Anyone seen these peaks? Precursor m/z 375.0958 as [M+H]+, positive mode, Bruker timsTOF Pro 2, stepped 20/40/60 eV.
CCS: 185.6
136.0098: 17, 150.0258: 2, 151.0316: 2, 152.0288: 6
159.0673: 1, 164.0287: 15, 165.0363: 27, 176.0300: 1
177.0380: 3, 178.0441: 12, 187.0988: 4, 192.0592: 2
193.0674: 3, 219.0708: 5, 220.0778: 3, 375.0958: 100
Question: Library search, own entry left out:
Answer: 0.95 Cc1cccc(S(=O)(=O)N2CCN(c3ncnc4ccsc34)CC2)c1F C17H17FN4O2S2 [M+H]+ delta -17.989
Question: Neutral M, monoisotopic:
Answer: 374.0871
Question: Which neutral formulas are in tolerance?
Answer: C24H16ClFO (+3.1 ppm), C17H18N4O2S2 (+3.8 ppm), C13H21ClF6OS (-5.5 ppm), C15H19ClF4O4 (-6.1 ppm); 155 CHNOPSFCl formulas within 10 ppm
Question: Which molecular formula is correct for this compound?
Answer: C17H18N4O2S2
Question: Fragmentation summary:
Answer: 219.0708 C10H11N4S+; 178.0441 C8H8N3S+; 164.0287 C7H6N3S+; 152.0288 C6H6N3S+; 136.0098 C6H4N2S+
Question: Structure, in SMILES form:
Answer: Cc1cccc(S(=O)(=O)N2CCN(c3ncnc4ccsc34)CC2)c1
Question: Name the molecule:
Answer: 1-(3-methylbenzenesulfonyl)-4-{thieno[3,2-d]pyrimidin-4-yl}piperazine
